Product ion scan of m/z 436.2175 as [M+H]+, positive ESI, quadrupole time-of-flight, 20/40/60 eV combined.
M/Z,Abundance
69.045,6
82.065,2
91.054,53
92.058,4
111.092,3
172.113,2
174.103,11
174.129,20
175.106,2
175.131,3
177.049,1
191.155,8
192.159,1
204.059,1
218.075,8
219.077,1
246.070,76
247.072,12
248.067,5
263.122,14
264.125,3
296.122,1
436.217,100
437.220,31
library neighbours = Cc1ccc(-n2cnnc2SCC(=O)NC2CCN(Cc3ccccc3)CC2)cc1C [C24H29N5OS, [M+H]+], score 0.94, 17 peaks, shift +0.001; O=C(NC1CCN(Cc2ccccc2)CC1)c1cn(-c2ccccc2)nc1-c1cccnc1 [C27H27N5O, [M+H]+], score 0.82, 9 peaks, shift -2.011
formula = C24H29N5OS
diagnostic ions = 91.054 = benzyl/tropylium
smiles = Cc1ccc(-n2c(C)nnc2SCC(=O)NC2CCN(Cc3ccccc3)CC2)cc1
